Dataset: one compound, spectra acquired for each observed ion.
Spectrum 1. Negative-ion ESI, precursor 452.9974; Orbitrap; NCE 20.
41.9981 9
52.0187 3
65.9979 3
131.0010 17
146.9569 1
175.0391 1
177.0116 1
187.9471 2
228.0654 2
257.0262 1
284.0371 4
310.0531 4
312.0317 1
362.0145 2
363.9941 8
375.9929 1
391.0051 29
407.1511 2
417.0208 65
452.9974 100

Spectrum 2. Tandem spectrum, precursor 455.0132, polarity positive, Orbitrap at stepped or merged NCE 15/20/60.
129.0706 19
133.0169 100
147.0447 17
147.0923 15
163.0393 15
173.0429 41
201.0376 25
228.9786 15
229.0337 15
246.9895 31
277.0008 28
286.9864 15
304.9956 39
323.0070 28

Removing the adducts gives 454.0047 from 452.9974 as [M-H]-; 454.0059 from 455.0132 as [M+H]+.
Q: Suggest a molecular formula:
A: C18H15ClN2O6S2
Q: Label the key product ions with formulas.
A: from the [M+H]+ precursor, 228.9786 C12H5OS2+; 201.0376 C12H9OS+; 163.0393 C9H7O3+; 147.0447 C9H7O2+; 133.0169 C4H6ClN2O+
Q: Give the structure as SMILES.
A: Cc1cc2c(cc1CC(=O)c1sccc1S(=O)(=O)Nc1onc(C)c1Cl)OCO2
Q: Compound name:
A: Sitaxsentan
